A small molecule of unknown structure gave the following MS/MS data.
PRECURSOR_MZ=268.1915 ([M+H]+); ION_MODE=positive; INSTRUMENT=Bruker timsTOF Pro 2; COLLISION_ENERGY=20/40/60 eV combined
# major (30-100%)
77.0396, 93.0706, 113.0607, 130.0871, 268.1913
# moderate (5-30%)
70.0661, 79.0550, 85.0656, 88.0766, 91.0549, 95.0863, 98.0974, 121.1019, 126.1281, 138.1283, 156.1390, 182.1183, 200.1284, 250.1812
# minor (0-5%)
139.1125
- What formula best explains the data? C15H25NO3
- Structure, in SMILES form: O=C(NC(C1CC1)C(CO)C1CC1)C1CCCOC1
